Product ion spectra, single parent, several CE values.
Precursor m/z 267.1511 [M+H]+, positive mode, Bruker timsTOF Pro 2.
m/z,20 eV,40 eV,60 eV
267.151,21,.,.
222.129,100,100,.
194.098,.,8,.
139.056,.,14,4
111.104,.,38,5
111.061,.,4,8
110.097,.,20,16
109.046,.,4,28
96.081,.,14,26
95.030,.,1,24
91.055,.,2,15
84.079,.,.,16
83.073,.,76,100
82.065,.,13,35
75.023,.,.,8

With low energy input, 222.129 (C13H17FNO+) is the prominent product ion; with high energy input, 83.073 (C5H9N+) is.
- Key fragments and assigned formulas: 222.129 C13H17FNO+; 139.056 C8H8FO+; 111.104 C7H13N+; 110.097 C7H12N+; 109.046 C7H6F+; 96.081 C6H10N+; 95.030 C6H4F+; 91.055 C7H7+
- Neutral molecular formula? C14H19FN2O2
- Write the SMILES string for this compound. NC(=O)C1CCCCN1CCOc1cccc(F)c1
